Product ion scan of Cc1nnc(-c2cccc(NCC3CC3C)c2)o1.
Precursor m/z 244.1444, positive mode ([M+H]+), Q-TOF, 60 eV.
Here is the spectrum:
65.0385,30%(C5H5+) 77.0385,48%(C6H5+) 78.0345,15% 79.0535,16%(C6H7+) 89.0372,14%(C7H5+) 90.0339,29%(C6H4N+) 91.0423,23%(C6H5N+) 91.0544,43%(C7H7+) 92.0492,100%(C6H6N+) 104.0496,43%(C7H6N+) 117.0574,42%(C8H7N+) 118.0525,58%(C7H6N2+) 118.0649,65%(C8H8N+) 119.0729,29%(C8H9N+) 130.0657,71%(C9H8N+) 144.0812,29%(C10H10N+)
